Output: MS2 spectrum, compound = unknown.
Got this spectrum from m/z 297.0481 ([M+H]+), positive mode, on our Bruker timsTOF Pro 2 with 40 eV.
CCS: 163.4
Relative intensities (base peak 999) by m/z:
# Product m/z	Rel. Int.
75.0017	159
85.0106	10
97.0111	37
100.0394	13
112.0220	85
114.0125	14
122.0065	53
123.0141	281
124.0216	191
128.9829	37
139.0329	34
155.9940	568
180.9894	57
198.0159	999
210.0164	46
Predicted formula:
C11H12N4O2S2
Q: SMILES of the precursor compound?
CC(=O)NCC(=O)Nc1nc(-c2sccc2C)ns1
What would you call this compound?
2-acetamido-N-[3-(3-methylthiophen-2-yl)-1,2,4-thiadiazol-5-yl]acetamide
